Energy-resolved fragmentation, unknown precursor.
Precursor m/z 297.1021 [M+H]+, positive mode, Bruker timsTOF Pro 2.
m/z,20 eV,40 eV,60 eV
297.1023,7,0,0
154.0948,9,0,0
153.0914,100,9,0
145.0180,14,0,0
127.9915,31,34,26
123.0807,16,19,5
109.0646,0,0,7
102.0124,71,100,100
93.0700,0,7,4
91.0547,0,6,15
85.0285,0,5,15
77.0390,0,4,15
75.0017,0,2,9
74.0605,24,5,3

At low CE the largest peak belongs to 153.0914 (C9H13O2+); by high CE, 102.0124 (C2H4N3S+) is largest.
1. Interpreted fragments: 153.0914 C9H13O2+; 145.0180 C3H5N4OS+; 127.9915 C3H2N3OS+; 123.0807 C8H11O+; 102.0124 C2H4N3S+; 91.0547 C7H7+; 85.0285 C4H5O2+; 77.0390 C6H5+
2. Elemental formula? C12H16N4O3S
3. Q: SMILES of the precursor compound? CCc1ccc(C(COC)NC(=O)Nc2nncs2)o1
